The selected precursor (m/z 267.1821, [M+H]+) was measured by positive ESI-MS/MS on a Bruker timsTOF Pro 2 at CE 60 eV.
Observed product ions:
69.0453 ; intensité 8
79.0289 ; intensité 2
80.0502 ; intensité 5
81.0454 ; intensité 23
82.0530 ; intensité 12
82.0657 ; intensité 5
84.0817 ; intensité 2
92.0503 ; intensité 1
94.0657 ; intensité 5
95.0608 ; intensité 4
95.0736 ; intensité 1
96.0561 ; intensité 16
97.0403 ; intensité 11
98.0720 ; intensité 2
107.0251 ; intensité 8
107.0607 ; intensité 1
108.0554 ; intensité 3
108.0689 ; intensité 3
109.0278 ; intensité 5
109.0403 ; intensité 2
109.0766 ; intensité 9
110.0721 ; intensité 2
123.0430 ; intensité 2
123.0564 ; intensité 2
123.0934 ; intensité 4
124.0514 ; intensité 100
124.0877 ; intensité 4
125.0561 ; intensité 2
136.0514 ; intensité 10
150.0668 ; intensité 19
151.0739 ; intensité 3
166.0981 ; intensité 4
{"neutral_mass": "266.1743", "precursor_ion": "C13H23N4O2+", "fragments": "150.0668 C7H8N3O+; 124.0514 C5H6N3O+; 81.0454 C4H5N2+", "formula": "C13H22N4O2", "rdbe": "5", "groups": "alcohol, urea, pyrazole", "smiles": "C1CC(CO)(NC(=O)Nc2cn(C)nc2C(C)C)C1"}
